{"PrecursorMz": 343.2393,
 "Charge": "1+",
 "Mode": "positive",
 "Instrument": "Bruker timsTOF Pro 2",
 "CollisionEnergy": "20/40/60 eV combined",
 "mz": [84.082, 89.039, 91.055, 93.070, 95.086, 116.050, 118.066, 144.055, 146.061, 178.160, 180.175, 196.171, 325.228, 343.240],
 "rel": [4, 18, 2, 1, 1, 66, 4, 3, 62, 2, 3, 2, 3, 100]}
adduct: [M+H]+
formula: C21H30N2O2
smiles: COc1cc(C#N)ccc1CN1CCCCC1C1CC(C)CCC1O
name: 4-{[2-(2-hydroxy-5-methylcyclohexyl)piperidin-1-yl]methyl}-3-methoxybenzonitrile
